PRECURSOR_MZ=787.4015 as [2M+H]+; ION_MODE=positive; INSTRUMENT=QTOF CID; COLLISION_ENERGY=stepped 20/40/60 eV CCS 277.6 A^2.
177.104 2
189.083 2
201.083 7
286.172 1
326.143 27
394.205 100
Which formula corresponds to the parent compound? C22H24FN5O
